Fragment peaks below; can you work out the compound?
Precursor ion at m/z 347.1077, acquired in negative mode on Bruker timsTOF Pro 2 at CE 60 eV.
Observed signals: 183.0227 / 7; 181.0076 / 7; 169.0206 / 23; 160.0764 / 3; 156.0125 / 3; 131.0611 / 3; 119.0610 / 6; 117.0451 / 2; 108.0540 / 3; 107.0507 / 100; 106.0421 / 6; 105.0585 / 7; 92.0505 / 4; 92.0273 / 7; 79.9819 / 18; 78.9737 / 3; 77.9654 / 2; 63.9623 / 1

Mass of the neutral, [M-H]- basis: 347.1077 + 1.0073 = 348.1150 Da
Of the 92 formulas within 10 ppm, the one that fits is C17H20N2O4S (+1.7 ppm, RDBE 9).
Subformula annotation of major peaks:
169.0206 C7H7NO2S-, loss of C10H12NO2
107.0507 C7H7O-, loss of C10H12N2O3S
105.0585 C7H7N-, loss of C10H12NO4S
92.0273 C6H4O-, loss of C11H15N2O3S
79.9819 H2NO2S-, loss of C17H17NO2
Which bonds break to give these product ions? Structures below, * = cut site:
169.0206 *Cc1cccc(S(N)(=O)=O)c1
107.0507 *Oc1cccc(C)c1
105.0585 *NCc1cccc(*)c1
92.0273 *Oc1cccc(*)c1
So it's Cc1cccc(OC(C)C(=O)NCc2cccc(S(N)(=O)=O)c2)c1, which fits C17H20N2O4S.
Why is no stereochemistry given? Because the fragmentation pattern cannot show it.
